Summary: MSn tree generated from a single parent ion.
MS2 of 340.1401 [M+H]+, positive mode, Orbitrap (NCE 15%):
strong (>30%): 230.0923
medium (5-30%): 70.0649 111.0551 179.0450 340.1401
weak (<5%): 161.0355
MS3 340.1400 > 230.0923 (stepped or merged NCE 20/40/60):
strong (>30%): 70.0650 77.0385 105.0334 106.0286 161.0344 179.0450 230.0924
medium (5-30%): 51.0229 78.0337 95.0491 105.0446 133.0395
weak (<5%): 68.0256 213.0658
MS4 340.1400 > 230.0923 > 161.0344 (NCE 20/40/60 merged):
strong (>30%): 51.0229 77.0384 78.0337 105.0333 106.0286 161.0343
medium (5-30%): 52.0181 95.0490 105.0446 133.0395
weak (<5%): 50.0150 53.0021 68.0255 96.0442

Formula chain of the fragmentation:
C17H18N5O3+ -(C5H6N2O)-> C12H12N3O2+ -(C4H7N)-> C8H5N2O2+
Formula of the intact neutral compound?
C17H17N5O3
Structure, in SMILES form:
Cc1nccc(OC2CCN(C(=O)c3cc(-c4ccco4)[nH]n3)C2)n1
